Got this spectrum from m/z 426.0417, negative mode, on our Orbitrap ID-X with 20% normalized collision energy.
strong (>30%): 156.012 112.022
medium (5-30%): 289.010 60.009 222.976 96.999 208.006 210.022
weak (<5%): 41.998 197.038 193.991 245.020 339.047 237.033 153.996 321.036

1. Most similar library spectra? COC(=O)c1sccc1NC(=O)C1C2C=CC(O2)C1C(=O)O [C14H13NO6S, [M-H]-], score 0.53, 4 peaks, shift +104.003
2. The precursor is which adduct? [M-H]-
3. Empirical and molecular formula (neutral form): C16H17N3O7S2
4. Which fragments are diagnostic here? 41.998 = cyanate
5. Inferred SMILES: C(OC(N)=O)C1=C(C(=O)O)N2C(=O)C(NC(=O)Cc3cccs3)(OC)C2SC1
6. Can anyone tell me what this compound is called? cefoxitin
